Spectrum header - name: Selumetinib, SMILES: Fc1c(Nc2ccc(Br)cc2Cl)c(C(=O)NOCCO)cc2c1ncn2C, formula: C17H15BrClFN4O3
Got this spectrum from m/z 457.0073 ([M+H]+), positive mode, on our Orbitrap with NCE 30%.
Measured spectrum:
165.0695: 31, 180.0565: 7 [C8H7FN3O+], 203.9208: 24 [C6H4BrClN+], 301.0409: 100, 361.0085: 31 [C15H11BrFN4O+], 379.9579: 9 [C15H9BrClFN3O+],
394.9697: 52 [C15H10BrClFN4O+], 457.0057: 9 [C17H16BrClFN4O3+]
